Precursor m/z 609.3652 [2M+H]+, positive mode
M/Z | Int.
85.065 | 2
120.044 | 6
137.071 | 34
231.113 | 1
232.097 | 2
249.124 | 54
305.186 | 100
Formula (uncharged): C17H24N2O3
Which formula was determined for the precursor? C34H49N4O6+
Interpreted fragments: 305.186 C17H25N2O3+; 249.124 C13H17N2O3+; 137.071 C7H9N2O+; 120.044 C7H6NO+
Candidate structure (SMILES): CC(C)(C)NC(=O)c1ccc(NC(=O)C2CCOCC2)cc1
MS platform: Bruker timsTOF Pro 2
CE: stepped 20/40/60 eV
CCS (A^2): 257.3
